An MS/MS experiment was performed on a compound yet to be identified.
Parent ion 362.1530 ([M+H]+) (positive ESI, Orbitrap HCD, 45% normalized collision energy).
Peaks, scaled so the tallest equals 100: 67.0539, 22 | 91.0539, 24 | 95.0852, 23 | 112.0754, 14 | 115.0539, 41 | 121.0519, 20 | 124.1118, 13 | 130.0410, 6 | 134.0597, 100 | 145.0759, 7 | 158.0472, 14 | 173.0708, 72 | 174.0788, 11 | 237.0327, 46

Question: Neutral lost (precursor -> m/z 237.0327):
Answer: C8H15N
Question: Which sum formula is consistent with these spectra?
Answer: C18H23N3O3S
Question: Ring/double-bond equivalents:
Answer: 9
Question: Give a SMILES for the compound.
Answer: COc1ccccc1-n1cc(S(=O)(=O)N2CC3(CCCCC3)C2)cn1
